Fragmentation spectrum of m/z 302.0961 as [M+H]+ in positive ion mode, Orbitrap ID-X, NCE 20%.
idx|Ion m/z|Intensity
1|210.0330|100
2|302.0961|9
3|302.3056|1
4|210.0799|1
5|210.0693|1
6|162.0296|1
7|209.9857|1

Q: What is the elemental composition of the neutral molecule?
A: C15H15N3O2S
Q: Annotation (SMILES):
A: CSc1nc(=O)c2c([nH]1)NC(=O)CC2c1ccc(C)cc1
